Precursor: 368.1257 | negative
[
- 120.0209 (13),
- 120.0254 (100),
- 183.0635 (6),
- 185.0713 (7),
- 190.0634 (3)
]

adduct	[M-H]-
neutral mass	369.1311
candidate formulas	C11H23N5O7S (+3.1 ppm), C20H20FN3OS (+5.1 ppm), C11H24Cl2F3N5O (+5.4 ppm), C15H29ClNO3PS (+9.6 ppm); 95 CHNOPSFCl formulas within 10 ppm
formula	C20H20FN3OS
smiles	c1cc(NCc2cc(F)ccc2C#N)c(C)c(C(=O)N2CCSCC2)c1
name	4-fluoro-2-({[2-methyl-3-(thiomorpholine-4-carbonyl)phenyl]amino}methyl)benzonitrile
instrument	Bruker timsTOF Pro 2
collision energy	60 eV
ccs	193.0
